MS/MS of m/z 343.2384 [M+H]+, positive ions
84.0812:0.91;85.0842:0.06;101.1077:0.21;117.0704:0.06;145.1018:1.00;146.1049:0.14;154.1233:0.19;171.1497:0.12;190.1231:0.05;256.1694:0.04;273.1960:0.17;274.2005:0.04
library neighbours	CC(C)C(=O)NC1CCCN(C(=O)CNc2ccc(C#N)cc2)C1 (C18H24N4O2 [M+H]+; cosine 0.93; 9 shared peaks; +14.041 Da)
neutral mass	342.2307
candidate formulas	C21H30N2O2 (+1.2 ppm), C16H31ClN6 (+3.7 ppm), C16H28F2N6 (-9.4 ppm); 21 CHNOPSFCl formulas within 10 ppm
formula	C21H30N2O2
fragments	273.1960 C17H25N2O+, 190.1231 C12H16NO+, 171.1497 C9H19N2O+, 154.1233 C9H16NO+, 145.1018 C11H13+, 117.0704 C9H9+, 101.1077 C5H13N2+, 84.0812 C5H10N+
diagnostic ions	84.0812 = tetrahydropyridinium (piperidine type)
groups	amide; benzene ring; piperidine
smiles	CC(C)C(=O)N1CCC(NC(=O)Cc2ccc3c(c2)CCCC3)CC1
instrument	Bruker timsTOF Pro 2
collision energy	40 eV
ccs	190.9
